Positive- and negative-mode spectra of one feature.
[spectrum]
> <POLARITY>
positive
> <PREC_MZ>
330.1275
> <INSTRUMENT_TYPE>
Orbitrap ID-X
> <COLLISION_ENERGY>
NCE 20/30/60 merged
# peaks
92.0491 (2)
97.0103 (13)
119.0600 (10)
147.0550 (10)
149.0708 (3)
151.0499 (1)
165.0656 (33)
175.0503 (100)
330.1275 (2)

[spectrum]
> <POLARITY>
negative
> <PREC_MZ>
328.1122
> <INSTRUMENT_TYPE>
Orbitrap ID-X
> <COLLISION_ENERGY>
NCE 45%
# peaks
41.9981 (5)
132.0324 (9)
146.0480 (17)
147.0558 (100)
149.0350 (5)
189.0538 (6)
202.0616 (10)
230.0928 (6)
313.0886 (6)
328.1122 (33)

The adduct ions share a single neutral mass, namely 329.1202 from 330.1275 as [M+H]+, 329.1195 from 328.1122 as [M-H]-.
formula	C17H19N3O2S
fragments	from the [M+H]+ precursor, 175.0503 C9H7N2O2+, 147.0550 C8H7N2O+, 119.0600 C7H7N2+, 97.0103 C5H5S+
smiles	CC(CNC(=O)c1ccc2[nH]c(=O)n(C)c2c1)Cc1cccs1
